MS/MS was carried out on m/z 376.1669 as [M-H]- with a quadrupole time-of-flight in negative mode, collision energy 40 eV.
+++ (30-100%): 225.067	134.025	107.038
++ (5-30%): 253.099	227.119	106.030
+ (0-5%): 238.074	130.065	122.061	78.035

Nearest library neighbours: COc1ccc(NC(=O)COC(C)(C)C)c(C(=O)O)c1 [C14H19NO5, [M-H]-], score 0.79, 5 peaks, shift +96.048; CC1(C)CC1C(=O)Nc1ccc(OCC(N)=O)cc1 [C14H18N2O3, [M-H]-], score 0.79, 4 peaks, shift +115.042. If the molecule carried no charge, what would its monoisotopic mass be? 377.1739. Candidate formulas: C22H23N3O3 (+0.6 ppm), C19H30ClF2NS (-3.7 ppm), C20H22F3N3O (+7.1 ppm), C11H23N9O6 (-7.8 ppm), C17H21F2N7O (-9.0 ppm); 71 CHNOPSFCl formulas within 10 ppm. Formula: C22H23N3O3. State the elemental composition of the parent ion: C22H22N3O3-. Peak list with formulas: 253.099 C15H13N2O2-, 227.119 C14H15N2O-, 225.067 C13H9N2O2-, 134.025 C7H4NO2-, 107.038 C6H5NO-. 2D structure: COc1ccc(NC(=O)C2CCCN2C(=O)c2cn(C)c3ccccc23)cc1.
